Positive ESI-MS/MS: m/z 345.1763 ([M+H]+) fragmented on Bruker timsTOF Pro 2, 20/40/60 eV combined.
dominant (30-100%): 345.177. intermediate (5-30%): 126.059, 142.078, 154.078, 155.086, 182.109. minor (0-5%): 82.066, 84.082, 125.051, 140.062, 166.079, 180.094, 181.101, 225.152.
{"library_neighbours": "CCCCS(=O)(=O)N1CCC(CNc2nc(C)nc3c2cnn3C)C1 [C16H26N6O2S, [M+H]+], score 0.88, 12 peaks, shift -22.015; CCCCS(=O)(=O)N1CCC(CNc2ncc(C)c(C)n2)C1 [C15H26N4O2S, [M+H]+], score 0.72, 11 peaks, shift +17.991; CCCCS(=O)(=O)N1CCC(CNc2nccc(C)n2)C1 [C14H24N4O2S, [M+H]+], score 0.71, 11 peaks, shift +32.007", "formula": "C15H25FN4O2S", "precursor_ion": "C15H26FN4O2S+", "fragments": "182.109 C9H13FN3+, 154.078 C7H9FN3+, 142.078 C6H9FN3+, 125.051 C6H6FN2+, 84.082 C5H10N+", "groups": "sulfonamide; pyrrolidine; pyrimidine; aryl fluoride", "smiles": "CCCCS(=O)(=O)N1CCC(CNc2ncnc(CC)c2F)C1"}
